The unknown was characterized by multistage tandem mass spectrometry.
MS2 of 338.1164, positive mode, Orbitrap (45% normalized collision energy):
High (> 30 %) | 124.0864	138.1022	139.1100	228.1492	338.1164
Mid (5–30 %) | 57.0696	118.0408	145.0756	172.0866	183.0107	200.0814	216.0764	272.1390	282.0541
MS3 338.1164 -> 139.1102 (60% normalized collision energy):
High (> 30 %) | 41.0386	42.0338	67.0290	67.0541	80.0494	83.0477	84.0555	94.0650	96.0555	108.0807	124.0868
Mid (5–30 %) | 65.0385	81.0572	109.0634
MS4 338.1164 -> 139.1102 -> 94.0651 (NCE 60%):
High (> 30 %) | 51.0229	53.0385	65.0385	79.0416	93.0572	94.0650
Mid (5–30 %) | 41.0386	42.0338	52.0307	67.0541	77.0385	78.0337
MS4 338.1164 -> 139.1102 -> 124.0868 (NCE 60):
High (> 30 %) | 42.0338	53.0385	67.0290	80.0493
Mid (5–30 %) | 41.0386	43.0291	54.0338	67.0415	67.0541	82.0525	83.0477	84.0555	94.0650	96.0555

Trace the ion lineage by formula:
C15H20N3O4S+ -(C8H7O4S)-> C7H13N3+ -(CH5N2)-> C6H8N+
C15H20N3O4S+ -(C8H7O4S)-> C7H13N3+ -(CH3)-> C6H10N3+
- Ion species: [M+H]+
- What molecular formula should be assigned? C15H19N3O4S
- Canonical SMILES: Cc1ccc(S(=O)(=O)Nc2cc(C(C)(C)C)[nH]n2)cc1C(=O)O
